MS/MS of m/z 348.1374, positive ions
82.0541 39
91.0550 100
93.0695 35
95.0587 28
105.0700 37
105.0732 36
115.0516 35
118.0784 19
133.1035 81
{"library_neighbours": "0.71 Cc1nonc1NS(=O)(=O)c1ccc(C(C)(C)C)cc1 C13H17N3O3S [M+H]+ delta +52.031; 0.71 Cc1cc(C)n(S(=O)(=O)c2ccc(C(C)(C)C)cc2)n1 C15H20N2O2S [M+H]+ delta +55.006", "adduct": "[M+H]+", "neutral_mass": "347.1304", "formula": "C17H21N3O3S", "precursor_ion": "C17H22N3O3S+", "diagnostic_ions": "91.0550 = benzyl/tropylium", "smiles": "Cc1ccc(C(C)NC(=O)Nc2cc(S(C)(=O)=O)ccn2)cc1C", "name": "1-[1-(3,4-dimethylphenyl)ethyl]-3-(4-methanesulfonylpyridin-2-yl)urea", "instrument": "Bruker timsTOF Pro 2", "collision_energy": "60 eV", "ccs": "256.3"}
